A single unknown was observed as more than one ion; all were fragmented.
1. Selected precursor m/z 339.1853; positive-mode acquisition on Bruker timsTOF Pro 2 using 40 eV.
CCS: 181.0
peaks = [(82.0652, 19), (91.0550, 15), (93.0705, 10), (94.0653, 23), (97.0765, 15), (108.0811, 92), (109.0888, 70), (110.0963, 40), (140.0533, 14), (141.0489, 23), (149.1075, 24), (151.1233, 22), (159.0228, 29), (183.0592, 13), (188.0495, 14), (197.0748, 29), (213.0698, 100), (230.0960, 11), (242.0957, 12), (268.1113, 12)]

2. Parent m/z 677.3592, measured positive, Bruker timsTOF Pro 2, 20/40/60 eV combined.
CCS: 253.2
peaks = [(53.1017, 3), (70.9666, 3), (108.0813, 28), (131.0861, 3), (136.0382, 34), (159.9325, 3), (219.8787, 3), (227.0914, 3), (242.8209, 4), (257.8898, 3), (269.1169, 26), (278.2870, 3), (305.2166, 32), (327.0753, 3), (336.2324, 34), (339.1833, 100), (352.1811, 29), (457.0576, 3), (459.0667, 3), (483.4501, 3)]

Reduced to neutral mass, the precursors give 338.1780 from 339.1853 as [M+H]+; 338.1760 from 677.3592 as [2M+H]+.
1. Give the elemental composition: C16H26N4O2S
2. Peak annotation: from the [M+H]+ precursor, 213.0698 C9H13N2O2S+, 197.0748 C9H13N2OS+, 110.0963 C7H12N+, 109.0888 C7H11N+, 108.0811 C7H10N+
3. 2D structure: CCc1nc(S(=O)(=O)N2CCC3CCC32CN)cn1CC1CC1
4. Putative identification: 1-(2-{[1-(cyclopropylmethyl)-2-ethyl-1H-imidazol-4-yl]sulfonyl}-2-azabicyclo[3.2.0]heptan-1-yl)methanamine
